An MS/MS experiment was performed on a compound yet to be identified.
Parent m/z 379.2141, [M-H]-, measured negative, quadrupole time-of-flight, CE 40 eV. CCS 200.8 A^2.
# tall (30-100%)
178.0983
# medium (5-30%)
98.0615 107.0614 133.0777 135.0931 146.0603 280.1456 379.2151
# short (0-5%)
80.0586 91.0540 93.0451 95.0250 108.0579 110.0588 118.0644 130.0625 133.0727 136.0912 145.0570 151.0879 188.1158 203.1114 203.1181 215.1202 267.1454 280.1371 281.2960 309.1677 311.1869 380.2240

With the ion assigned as [M-H]-, the free molecule has mass 379.2141 + 1.0073 = 380.2214.
Candidates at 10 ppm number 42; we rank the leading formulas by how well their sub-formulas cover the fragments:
C15H25FN10O +4.5 ppm, 95%
C12H26F2N10O2 +1.4 ppm, 94%
C22H28N4O2 +0.4 ppm, 93%
Result: C22H28N4O2 (+0.4 ppm, RDBE 11). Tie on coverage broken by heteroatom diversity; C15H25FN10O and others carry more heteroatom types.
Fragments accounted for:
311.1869 C18H23N4O-, loss of C4H4O
280.1456 C17H18N3O-, loss of C5H9NO
178.0983 C9H12N3O-, loss of C13H15NO
151.0879 C8H11N2O-, loss of C14H16N2O
146.0603 C9H8NO-, loss of C13H19N3O
135.0931 C8H11N2-, loss of C14H16N2O2
133.0777 C8H9N2-, loss of C14H18N2O2
107.0614 C6H7N2-, loss of C16H20N2O2
98.0615 C5H8NO-, loss of C17H19N3O
The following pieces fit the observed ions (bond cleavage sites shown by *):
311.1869 *N(C)Cc1ccccc1CNC(=O)C1c2c[nH]nc2CCC1C
280.1456 *Cc1ccccc1CNC(=O)C1c2c[nH]nc2CCC1C
178.0983 *NC(=O)C1c2c[nH]nc2CCC1C
151.0879 *C(=O)C1c2c[nH]nc2CCC1*
With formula C22H28N4O2, the structure that explains the spectrum is CC1CCc2n[nH]cc2C1C(=O)NCc1ccccc1CN(C)C(=O)C1CC1.
Stereochemistry: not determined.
